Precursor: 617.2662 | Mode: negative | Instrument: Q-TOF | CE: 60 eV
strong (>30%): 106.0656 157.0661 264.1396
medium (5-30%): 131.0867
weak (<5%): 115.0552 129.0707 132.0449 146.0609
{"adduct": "[2M-H]-", "neutral_mass": "309.1365", "formula": "C19H19NO3", "name": "rac-2-{3-[(1R,2R)-2-(2-methylphenyl)cyclopropaneamido]phenyl}acetic acid", "smiles": "Cc1ccccc1C1CC1C(=O)Nc1cccc(CC(=O)O)c1"}
